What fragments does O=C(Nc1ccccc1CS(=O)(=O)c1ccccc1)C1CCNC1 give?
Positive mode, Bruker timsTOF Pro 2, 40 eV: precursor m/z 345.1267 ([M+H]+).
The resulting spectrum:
203.119 / 0.06 = C12H15N2O+ | 185.108 / 0.18 = C12H13N2+ | 174.092 / 0.31 = C11H12NO+ | 173.107 / 0.04 = C11H13N2+ | 162.092 / 0.03 = C10H12NO+ | 146.097 / 0.03 = C10H12N+ | 146.061 / 0.04 = C9H8NO+ | 144.081 / 0.03 = C10H10N+ | 120.082 / 0.03 = C8H10N+ | 118.066 / 0.27 = C8H8N+ | 106.066 / 1.00 = C7H8N+ | 98.061 / 0.74 = C5H8NO+ | 91.055 / 0.04 = C7H7+ | 70.066 / 0.17 = C4H8N+ | 69.035 / 0.02 = C4H5O+
Collision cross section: 180.8
